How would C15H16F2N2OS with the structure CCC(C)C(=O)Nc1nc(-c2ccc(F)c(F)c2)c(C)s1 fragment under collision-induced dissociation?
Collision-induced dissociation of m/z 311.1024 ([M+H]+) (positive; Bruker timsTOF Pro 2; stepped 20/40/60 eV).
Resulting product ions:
227.046/100; 311.103/18; 170.000/9; 185.022/7; 141.052/6; 151.036/5; 183.008/3; 152.044/3
